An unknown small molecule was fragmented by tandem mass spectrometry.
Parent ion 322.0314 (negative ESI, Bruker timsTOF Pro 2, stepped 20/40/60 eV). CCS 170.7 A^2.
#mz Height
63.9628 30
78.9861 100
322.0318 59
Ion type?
[M-H]-
Top-ranked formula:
C15H14ClNO3S
Q: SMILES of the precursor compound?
CS(=O)(=O)Cc1ccccc1NC(=O)c1cccc(Cl)c1
Substance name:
3-chloro-N-[2-(methanesulfonylmethyl)phenyl]benzamide
